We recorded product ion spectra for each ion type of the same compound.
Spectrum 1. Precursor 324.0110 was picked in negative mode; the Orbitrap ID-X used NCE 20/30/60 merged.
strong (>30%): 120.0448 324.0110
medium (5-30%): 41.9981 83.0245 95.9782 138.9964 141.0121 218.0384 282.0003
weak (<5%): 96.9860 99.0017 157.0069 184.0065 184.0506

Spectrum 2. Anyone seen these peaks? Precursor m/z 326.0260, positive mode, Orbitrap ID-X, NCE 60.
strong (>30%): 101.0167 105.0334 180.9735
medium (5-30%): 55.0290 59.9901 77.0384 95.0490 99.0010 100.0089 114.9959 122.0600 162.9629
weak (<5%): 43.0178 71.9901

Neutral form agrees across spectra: 325.0183 from 324.0110 as [M-H]-, 325.0187 from 326.0260 as [M+H]+.
{"formula": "C12H11N3O4S2", "fragments": "from the [M-H]- precursor, 282.0003 C10H8N3O3S2-, 141.0121 C5H5N2OS-, 138.9964 C5H3N2OS-, 120.0448 C7H6NO-, 41.9981 CNO-", "smiles": "CC(=O)Nc1ncc(S(=O)(=O)NC(=O)c2ccccc2)s1"}
